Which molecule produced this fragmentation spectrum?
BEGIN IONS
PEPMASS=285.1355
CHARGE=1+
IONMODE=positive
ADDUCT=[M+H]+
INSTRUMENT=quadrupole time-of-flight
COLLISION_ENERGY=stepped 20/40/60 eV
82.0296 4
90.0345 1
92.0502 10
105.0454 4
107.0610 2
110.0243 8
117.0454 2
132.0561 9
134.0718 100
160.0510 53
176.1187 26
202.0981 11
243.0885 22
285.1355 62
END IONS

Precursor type [M+H]+; M(neutral) = 285.1355 - 1.0073 = 284.1282 Da.
10 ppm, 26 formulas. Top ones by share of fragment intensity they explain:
C12H17FN4O3 -0.9 ppm, 66%
C15H16N4O2 +3.2 ppm, 100%
C10H17ClN8 +6.2 ppm, 70%
C8H13FN10O +8.6 ppm, 88%
C12H20N4O2S -8.7 ppm, 66%
With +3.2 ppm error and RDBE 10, C15H16N4O2 fits the fragments better than the alternatives.
Assign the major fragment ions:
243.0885 C12H11N4O2+, loss of propene (C3H6)
202.0981 C11H12N3O+, loss of C4H5NO
176.1187 C10H14N3+, loss of C5H3NO2
160.0510 C8H6N3O+, loss of C7H11NO
134.0718 C7H8N3+, loss of C8H9NO2
132.0561 C7H6N3+, loss of C8H11NO2
110.0243 C5H4NO2+, loss of C10H13N3
82.0296 C4H4NO+, loss of C11H13N3O
Rough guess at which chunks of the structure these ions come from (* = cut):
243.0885 *n1c(NC(=O)Cc2ccon2)nc2ccccc21
202.0981 *C(=O)Nc1nc2ccccc2n1C(C)C
176.1187 *Nc1nc2ccccc2n1C(C)C
160.0510 *C(=O)Nc1nc2ccccc2n1*
So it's CC(C)n1c(NC(=O)Cc2ccon2)nc2ccccc21, which fits C15H16N4O2.
